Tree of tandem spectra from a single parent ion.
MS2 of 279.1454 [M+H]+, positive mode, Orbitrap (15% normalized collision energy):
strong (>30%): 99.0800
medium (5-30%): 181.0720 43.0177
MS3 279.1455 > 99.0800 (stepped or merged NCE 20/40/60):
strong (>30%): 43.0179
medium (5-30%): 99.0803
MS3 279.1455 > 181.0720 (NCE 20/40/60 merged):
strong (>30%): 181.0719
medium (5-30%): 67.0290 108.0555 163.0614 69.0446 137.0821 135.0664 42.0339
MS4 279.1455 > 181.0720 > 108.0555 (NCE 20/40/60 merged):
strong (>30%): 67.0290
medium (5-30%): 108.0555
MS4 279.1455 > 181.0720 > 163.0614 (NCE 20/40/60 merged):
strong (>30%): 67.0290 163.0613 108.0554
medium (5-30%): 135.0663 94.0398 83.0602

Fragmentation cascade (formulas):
C13H19N4O3+ -(C7H8N4O2)-> C6H11O+
C13H19N4O3+ -(C6H10O)-> C7H9N4O2+ -(H2O)-> C7H7N4O+
FORMULA: C13H18N4O3
SMILES: CC(=O)CCCCOc1nc(=O)n(C)c2ncn(C)c12
